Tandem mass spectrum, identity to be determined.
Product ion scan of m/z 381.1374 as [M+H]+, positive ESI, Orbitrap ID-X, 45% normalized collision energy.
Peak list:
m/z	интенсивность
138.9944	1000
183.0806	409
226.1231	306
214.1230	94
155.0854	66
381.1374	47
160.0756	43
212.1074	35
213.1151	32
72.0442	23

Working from [M+H]+: M = 381.1374 - 1.0073 = 380.1301 Da.
Formula: C22H21ClN2O2, +2.5 ppm, RDBE 13 (one of 65 candidates at 5 ppm).
Key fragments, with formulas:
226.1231 C15H16NO+, loss of C7H6ClNO
214.1230 C14H16NO+, loss of C8H6ClNO
212.1074 C14H14NO+, loss of C8H8ClNO
183.0806 C13H11O+, loss of C9H11ClN2O
160.0756 C10H10NO+, loss of C12H12ClNO
155.0854 C12H11+, loss of C10H11ClN2O2
138.9944 C7H4ClO+, loss of C15H18N2O
Fragment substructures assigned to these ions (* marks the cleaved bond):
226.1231 *CCC(=Cc1ccc(C2=NCCO2)cc1)CC*
138.9944 *C(=O)c1ccc(Cl)cc1
With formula C22H21ClN2O2, the structure that explains the spectrum is O=C(c1ccc(Cl)cc1)N1CCC(=Cc2ccc(C3=NCCO3)cc2)CC1.
